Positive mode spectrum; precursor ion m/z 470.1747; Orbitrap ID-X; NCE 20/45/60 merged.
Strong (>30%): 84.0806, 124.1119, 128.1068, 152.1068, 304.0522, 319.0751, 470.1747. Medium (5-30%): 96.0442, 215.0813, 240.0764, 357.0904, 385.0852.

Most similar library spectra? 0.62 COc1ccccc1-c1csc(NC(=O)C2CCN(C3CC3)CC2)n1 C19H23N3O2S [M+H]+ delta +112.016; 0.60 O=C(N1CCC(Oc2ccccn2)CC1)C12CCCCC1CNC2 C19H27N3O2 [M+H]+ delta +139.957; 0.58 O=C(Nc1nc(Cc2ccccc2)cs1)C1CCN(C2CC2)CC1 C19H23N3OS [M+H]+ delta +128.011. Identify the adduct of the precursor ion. [M+H]+. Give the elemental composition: C24H25ClFN5O2. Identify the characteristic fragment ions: 84.0806 = tetrahydropyridinium (piperidine type). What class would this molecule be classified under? Organoheterocyclic compounds > Diazanaphthalenes > Benzodiazines. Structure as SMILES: N(c1ccc(F)c(Cl)c1)c1ncnc2cc(OC)c(NC(=O)C=CCN3CCCCC3)cc12. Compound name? Dacomitinib.
